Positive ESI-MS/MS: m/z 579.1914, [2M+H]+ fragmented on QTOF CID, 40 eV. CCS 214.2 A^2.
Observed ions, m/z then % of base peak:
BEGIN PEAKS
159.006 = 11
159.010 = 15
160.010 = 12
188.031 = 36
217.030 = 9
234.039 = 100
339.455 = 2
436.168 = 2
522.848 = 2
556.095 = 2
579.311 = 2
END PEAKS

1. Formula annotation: C13H14F3NO3
2. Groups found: carboxylic acid, amide, benzene ring, aryl fluoride
3. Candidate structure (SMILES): CCC(C)N(CC(=O)O)C(=O)c1ccc(F)c(F)c1F
